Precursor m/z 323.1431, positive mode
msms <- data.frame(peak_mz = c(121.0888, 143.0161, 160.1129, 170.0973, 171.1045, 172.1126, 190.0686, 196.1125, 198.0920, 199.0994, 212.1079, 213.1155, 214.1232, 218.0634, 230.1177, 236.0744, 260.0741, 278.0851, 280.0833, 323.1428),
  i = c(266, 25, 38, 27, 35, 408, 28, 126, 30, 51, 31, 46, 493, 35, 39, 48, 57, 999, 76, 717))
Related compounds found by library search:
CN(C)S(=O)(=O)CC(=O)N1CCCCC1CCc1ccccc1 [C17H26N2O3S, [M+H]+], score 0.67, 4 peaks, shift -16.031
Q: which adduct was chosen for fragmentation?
[M+H]+
Which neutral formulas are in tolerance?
C13H23FN2O4S (-1.3 ppm), C16H22N2O3S (+2.2 ppm), C8H18F4N6O3 (-5.7 ppm); 45 CHNOPSFCl formulas within 10 ppm
Deduce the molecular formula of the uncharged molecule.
C16H22N2O3S
Interpreted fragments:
278.0851 C14H16NO3S+, 260.0741 C14H14NO2S+, 236.0744 C12H14NO2S+, 218.0634 C12H12NOS+, 121.0888 C8H11N+
Putative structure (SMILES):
Cc1cc(S(=O)(=O)Nc2cc(CN(C)C)ccc2C)c(C)o1
Instrument:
Bruker timsTOF Pro 2
CE:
20 eV
Collision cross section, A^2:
178.2
